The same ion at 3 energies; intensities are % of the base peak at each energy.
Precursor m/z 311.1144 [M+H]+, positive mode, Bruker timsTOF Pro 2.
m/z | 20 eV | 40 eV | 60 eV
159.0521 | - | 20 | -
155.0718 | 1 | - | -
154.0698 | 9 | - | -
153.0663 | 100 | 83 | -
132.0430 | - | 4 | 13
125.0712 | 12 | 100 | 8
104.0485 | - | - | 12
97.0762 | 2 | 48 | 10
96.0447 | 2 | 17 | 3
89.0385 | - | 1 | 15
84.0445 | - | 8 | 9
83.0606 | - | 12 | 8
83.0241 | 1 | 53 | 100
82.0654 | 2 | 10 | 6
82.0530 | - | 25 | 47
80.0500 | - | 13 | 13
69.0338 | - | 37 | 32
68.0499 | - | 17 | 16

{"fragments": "125.0712 C6H9N2O+, 97.0762 C5H9N2+, 96.0447 C5H6NO+, 89.0385 C7H5+, 83.0606 C4H7N2+, 83.0241 C3H3N2O+, 82.0530 C4H6N2+", "formula": "C16H14N4O3", "smiles": "c1(CCCc2nc(C)no2)nc(-c2cc3ccccc3o2)no1"}
